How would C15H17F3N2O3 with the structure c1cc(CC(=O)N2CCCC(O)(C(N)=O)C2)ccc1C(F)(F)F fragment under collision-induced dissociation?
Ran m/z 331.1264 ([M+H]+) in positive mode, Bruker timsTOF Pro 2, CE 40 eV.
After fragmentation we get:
82.066	50	C5H8N+
84.082	68	C5H10N+
100.077	999	C5H10NO+
109.046	50
110.061	118
116.071	61	C5H10NO2+
127.087	69	C6H11N2O+
145.098	322	C6H13N2O2+
159.042	976	C8H6F3+
286.105	39	C14H15F3NO2+
CCS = 172.0
